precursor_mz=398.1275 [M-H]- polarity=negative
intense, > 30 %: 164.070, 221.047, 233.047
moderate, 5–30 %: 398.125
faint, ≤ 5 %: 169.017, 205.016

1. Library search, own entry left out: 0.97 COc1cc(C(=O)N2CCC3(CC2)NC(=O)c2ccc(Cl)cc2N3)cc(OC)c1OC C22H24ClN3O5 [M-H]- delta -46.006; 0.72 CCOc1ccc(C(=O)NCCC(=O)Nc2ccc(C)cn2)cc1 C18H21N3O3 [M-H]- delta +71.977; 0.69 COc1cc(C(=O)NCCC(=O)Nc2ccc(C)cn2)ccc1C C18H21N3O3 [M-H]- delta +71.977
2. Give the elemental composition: C21H22ClN3O3
3. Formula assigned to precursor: C21H21ClN3O3-
4. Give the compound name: 8'-CHLORO-1-(4-ETHOXYBENZOYL)-3',4'-DIHYDRO-1'H-SPIRO[PIPERIDINE-4,2'-QUINAZOLIN]-4'-ONE
5. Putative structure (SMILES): CCOc1ccc(C(=O)N2CCC3(CC2)NC(=O)c2cccc(Cl)c2N3)cc1
6. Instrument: Orbitrap ID-X
7. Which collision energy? NCE 20%
